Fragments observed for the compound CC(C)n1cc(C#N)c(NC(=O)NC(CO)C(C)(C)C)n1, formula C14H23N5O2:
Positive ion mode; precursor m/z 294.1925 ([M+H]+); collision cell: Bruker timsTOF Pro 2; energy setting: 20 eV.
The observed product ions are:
msms = [(83.086,6,"C6H11+"),(100.113,5,"C6H14N+"),(101.097,3,"C6H13O+"),(109.051,4,"C4H5N4+"),(118.123,100,"C6H16NO+"),(135.031,10,"C5H3N4O+"),(144.102,4,"C7H14NO2+"),(151.098,27,"C7H11N4+"),(177.078,35,"C8H9N4O+"),(194.104,21,"C8H12N5O+"),(276.182,6,"C14H22N5O+"),(294.193,43,"C14H24N5O2+")]
CCS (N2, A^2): 174.7
